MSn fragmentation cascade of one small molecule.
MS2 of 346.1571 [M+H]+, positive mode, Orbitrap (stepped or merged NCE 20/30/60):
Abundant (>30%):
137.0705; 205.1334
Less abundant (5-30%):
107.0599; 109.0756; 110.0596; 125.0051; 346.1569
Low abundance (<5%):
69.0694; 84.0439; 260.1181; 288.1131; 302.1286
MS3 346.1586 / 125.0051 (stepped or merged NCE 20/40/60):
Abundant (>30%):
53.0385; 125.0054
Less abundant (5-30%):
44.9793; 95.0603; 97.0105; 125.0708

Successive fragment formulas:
C18H24N3O2S+, minus C12H19N3O gives C6H5OS+
Formula	C18H23N3O2S
Smiles	Cc1csc(C(=O)NCc2nn(C3CCCC3)c3c2COCC3)c1
